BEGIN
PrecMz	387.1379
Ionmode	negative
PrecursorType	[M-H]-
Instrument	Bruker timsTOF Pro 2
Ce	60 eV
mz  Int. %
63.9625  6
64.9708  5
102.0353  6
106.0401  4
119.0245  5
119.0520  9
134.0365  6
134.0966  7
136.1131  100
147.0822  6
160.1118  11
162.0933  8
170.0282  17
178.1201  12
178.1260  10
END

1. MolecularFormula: C20H24N2O4S
2. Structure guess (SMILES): CC1CN(C(=O)c2cccc(S(=O)(=O)NCc3ccccc3)c2)CC(C)O1
